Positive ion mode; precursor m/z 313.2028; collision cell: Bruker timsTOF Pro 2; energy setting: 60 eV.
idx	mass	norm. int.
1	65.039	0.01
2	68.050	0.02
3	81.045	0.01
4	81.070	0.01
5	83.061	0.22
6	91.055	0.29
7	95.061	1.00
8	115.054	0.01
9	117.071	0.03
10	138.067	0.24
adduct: [M+H]+
formula: C18H24N4O
smiles: Cn1nccc1CNC(=O)NC1(Cc2ccccc2)CCCC1
